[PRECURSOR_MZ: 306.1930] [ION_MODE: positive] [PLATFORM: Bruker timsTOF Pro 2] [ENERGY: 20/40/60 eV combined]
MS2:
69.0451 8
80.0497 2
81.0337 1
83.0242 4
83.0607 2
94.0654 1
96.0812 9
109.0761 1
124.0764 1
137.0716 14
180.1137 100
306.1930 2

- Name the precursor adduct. [M+H]+
- Monoisotopic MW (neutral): 305.1852
- Can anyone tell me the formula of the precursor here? C15H24N5O2+
- Assigned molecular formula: C15H23N5O2
- Index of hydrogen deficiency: 7
- Substructures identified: tertiary amine, piperidine
- Enter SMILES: Cc1noc(C2CCN(Cc3nc(C(C)(C)C)no3)CC2)n1
